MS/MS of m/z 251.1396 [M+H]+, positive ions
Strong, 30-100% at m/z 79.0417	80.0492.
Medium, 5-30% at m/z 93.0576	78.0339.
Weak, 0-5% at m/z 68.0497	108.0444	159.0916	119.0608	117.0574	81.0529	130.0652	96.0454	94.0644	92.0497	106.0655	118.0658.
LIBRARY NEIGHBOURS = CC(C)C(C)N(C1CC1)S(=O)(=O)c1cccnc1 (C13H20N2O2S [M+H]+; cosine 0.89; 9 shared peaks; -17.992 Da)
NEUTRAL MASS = 250.1317
FORMULA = C13H18N2O3
PRECURSOR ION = C13H19N2O3+
RDBE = 6
SMILES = COCC1CC(OC)CN1C(=O)c1ccncc1
INSTRUMENT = Bruker timsTOF Pro 2
COLLISION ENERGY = 60 eV
CCS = 159.0
